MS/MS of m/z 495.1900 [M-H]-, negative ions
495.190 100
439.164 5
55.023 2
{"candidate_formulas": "C21H36O11S (-1.1 ppm), C20H30Cl2N10O (-1.7 ppm), C23H36ClF3N2S2 (+2.5 ppm), C22H38Cl2F4OS (+3.3 ppm), C25H29ClN6O3 (-3.4 ppm); 163 CHNOPSFCl formulas within 5 ppm", "formula": "C25H29ClN6O3", "groups": "amide, methoxy, tertiary amine, aniline nitrogen, benzene ring, piperazine, pyrimidine", "smiles": "N1(c2ccc(Nc3ncc(Cl)c(Oc4cccc(NC(=O)CC)c4)n3)c(OC)c2)CCN(C)CC1", "instrument": "Orbitrap ID-X", "collision_energy": "20% (normalized)"}
